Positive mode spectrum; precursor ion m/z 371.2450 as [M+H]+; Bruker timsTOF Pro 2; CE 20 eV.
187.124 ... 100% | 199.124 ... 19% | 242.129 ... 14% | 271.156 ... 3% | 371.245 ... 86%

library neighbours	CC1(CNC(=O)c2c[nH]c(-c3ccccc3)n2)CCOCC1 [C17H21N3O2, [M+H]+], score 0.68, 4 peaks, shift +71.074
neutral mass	370.2369
formula	C21H30N4O2
fragments	242.129 C14H16N3O+; 199.124 C13H15N2+; 187.124 C12H15N2+
groups	urea, benzene ring, pyrazole
smiles	CC(C)c1nn(-c2ccccc2)cc1CNC(=O)NCC1CCOC1(C)C
